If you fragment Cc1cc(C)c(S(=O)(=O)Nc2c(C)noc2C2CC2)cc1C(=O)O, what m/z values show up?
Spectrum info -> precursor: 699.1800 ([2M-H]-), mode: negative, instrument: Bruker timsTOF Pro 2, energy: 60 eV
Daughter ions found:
strong (>30%): 149.061 [C9H9O2-] 213.023 [C9H9O4S-]
medium (5-30%): 169.033 [C8H9O2S-]
weak (<5%): 201.034 [C7H9N2O3S-]
